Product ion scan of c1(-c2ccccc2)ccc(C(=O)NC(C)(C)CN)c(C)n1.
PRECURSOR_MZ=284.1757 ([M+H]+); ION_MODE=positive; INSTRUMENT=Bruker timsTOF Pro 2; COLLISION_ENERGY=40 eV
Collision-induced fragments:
m/z | int [%] | assignment
115.0539 | 3 | 
128.0616 | 6 | 
140.0507 | 3 | 
141.0702 | 58 | 
151.0547 | 7 | C12H7+
153.0575 | 10 | C11H7N+
167.0731 | 23 | C12H9N+
168.0810 | 100 | C12H10N+
195.0924 | 9 | C13H11N2+
196.0761 | 58 | C13H10NO+
213.1037 | 9 | C13H13N2O+
267.1495 | 4 | C17H19N2O+
CCS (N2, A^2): 177.9
